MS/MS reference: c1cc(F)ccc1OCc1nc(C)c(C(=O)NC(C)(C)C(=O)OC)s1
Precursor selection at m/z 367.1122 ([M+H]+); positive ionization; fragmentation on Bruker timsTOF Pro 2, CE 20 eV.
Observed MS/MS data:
195.060 (39);
196.066 (26);
227.085 (22) [C10H15N2O2S+];
255.081 (1000);
256.088 (756) [C11H16N2O3S+];
307.091 (54) [C15H16FN2O2S+];
367.112 (573) [C17H20FN2O4S+]
CCS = 192.1
